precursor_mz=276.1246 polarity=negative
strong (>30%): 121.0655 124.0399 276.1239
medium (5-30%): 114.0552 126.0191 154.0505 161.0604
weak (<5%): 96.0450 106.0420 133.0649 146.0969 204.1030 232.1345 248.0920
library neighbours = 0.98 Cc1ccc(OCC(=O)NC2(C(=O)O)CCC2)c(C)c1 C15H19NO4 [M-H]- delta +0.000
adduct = [M-H]-
neutral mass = 277.1314
formula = C15H19NO4
precursor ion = C15H18NO4-
groups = carboxylic acid; amide; benzene ring
smiles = O(CC(=O)NC1(C(=O)O)CCC1)c1ccccc1CC
instrument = Bruker timsTOF Pro 2
collision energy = 20 eV
ccs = 170.3
